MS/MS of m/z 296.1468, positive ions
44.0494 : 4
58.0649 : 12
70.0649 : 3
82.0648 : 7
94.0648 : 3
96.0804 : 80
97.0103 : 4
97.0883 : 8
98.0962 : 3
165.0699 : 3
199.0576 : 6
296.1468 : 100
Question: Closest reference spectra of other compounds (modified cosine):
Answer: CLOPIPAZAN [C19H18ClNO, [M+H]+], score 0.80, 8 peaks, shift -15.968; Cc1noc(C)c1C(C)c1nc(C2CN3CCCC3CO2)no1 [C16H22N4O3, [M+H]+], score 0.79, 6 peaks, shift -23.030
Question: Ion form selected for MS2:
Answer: [M+H]+
Question: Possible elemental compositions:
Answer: C13H20F3NO3 (0.0 ppm), C19H21NS (+0.2 ppm), C11H25N3O2S2 (+2.4 ppm), C8H18FN7O4 (-3.1 ppm), C16H22FNOS (-3.7 ppm); 9 CHNOPSFCl formulas within 5 ppm
Question: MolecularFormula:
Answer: C19H21NS
Question: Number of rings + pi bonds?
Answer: 10
Question: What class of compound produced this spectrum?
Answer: Cycloheptathiophenes
Question: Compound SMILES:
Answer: CN1CCC(=C2c3ccccc3CCc3sccc32)CC1
Question: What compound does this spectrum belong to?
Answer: Pizotifen
Question: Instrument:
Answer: Orbitrap ID-X
Question: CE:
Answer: merged NCE 20/45/60
